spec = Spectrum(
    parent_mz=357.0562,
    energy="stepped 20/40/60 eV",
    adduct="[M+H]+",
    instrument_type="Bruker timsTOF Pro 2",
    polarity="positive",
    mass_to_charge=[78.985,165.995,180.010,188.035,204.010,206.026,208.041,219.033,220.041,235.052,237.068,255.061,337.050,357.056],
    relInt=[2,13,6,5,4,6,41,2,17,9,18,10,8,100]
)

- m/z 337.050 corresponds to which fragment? C12H15F2N2O3S2+
- So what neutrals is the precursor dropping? FH (hydrogen fluoride) to 337.050
- Formula: C12H15F3N2O3S2
- What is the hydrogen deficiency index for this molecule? 5
- Functional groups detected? amide; piperidine; thiazole; trifluoromethyl
- SMILES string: CS(=O)(=O)CC(=O)N1CCCC(c2nc(C(F)(F)F)cs2)C1
